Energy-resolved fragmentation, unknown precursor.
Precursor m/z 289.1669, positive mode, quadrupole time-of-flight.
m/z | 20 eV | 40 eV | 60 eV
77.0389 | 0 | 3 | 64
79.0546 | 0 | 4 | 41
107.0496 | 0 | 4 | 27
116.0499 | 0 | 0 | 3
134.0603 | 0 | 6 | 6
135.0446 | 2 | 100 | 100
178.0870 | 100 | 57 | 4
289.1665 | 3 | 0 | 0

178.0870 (C10H12NO2+) is most intense at low collision energy but is overtaken by 135.0446 (C8H7O2+) at high collision energy.
{"adduct": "[M+H]+", "formula": "C15H20N4O2", "smiles": "Cc1cccc(C(=O)NCCn2cnnc2C(C)C)c1O"}
